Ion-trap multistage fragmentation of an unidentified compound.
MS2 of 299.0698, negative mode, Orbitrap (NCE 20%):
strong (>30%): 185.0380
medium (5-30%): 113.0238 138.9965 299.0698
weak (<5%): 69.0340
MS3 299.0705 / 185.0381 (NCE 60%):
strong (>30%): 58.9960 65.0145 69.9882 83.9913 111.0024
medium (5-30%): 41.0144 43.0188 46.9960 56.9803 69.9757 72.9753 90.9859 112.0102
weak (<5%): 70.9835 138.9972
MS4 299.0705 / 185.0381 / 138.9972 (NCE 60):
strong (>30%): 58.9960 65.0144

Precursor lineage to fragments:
C12H15N2O5S-, minus C5H6O3 gives C7H9N2O2S-, minus C2H6O gives C5H3N2OS-
Q: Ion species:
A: [M-H]-
Q: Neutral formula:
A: C12H16N2O5S
Q: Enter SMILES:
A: CCOC(=O)c1sc(NC(=O)CCCC(=O)O)nc1C
